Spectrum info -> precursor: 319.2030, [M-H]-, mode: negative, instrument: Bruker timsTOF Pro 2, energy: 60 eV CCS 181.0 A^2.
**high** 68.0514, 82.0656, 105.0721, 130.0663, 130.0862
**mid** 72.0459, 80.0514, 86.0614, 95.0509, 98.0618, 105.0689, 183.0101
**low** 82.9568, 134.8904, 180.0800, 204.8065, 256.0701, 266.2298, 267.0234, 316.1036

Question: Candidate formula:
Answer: C18H28N2O3
Question: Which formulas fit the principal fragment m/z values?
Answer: 130.0663 C9H8N-, 105.0721 C8H9-, 82.0656 C5H8N-
Question: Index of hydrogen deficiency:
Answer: 6
Question: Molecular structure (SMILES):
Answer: OC(C)CN(C(=O)NC1CCCc2ccc(C)cc21)C(C)CO
Question: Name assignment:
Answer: 3-(1-hydroxypropan-2-yl)-3-(2-hydroxypropyl)-1-(7-methyl-1,2,3,4-tetrahydronaphthalen-1-yl)urea
